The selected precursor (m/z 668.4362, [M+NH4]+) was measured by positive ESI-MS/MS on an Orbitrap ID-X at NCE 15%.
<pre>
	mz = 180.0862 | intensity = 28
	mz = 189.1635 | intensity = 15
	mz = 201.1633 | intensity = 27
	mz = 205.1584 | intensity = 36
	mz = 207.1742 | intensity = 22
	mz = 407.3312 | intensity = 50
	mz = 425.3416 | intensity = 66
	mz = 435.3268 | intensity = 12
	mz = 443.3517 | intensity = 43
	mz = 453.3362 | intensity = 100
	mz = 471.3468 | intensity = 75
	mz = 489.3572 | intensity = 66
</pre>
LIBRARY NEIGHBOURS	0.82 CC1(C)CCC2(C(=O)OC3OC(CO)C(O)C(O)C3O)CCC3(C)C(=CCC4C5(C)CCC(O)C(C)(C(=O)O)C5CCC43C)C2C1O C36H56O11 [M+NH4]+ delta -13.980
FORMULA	C36H58O10
FRAGMENTS	489.3572 C30H49O5+; 471.3468 C30H47O4+; 453.3362 C30H45O3+; 443.3517 C29H47O3+; 425.3416 C29H45O2+; 407.3312 C29H43O+; 205.1584 C14H21O+; 201.1633 C15H21+
CLASS	Lipids and lipid-like molecules > Prenol lipids > Terpene glycosides
NP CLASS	Terpenoids; Triterpenoids; Ursane and Taraxastane triterpenoids
SMILES	CC1CCC2(C(=O)OC3OC(CO)C(O)C(O)C3O)CCC3(C)C(=CCC4C5(C)CC(O)C(O)C(C)(C)C5CCC43C)C2C1(C)O
REPORTED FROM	Rubus ellipticus, Rosa laevigata, Potentilla erecta, Combretum quadrangulare, among others
